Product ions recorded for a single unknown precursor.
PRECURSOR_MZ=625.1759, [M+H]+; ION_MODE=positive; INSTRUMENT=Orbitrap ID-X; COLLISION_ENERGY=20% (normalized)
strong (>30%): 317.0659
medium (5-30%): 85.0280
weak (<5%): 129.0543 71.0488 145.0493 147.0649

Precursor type [M+H]+; M(neutral) = 625.1759 - 1.0073 = 624.1686 Da.
Note: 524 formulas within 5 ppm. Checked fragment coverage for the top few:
C26H28N10O5S2 +0.1 ppm, 100%
C26H34F2O13S -0.3 ppm, 100%
C28H32O16 -0.7 ppm, 100%
Candidate C28H32O16 preferred (-0.7 ppm, RDBE 13); candidates such as C26H28N10O5S2 achieve the same coverage only with more heteroatom kinds.
Which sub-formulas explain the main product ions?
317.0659 C16H13O7+, loss of C12H20O9
129.0543 C6H9O3+, loss of C22H24O13
85.0280 C4H5O2+, loss of C24H28O14
Explained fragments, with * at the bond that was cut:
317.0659 *Oc1c(-c2ccc(O)c(OC)c2)oc2cc(O)cc(O)c2c1=O
85.0280 *C(C)C(O)C(*)O
The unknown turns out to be Isorhamnetin 3-neohesperidoside; its formula is C28H32O16 and its SMILES is c1(O)ccc(-c2oc3cc(O)cc(O)c3c(=O)c2OC2OC(CO)C(O)C(O)C2OC2OC(C)C(O)C(O)C2O)cc1OC.
Natural-product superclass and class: Shikimates and Phenylpropanoids; Flavonoids; Flavonols
